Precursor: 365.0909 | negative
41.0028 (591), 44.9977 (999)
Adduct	[M+HCOO]-
Formula	C16H17ClN2O3
Smiles	O=C(NC1(C)CCOCC1)c1cc(-c2cccc(Cl)c2)no1
Instrument	Orbitrap ID-X
Collision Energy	60% (normalized)
